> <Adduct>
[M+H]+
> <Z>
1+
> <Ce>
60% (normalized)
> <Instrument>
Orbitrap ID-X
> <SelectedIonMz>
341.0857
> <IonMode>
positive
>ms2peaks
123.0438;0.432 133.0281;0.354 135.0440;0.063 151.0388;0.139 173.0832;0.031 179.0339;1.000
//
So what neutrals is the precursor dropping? C6H10O5 (an anhydrohexose) to 179.0339
Formula: C15H16O9
What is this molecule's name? Cichoriin
Molecular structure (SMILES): O=c1ccc2cc(O)c(OC3OC(CO)C(O)C(O)C3O)cc2o1
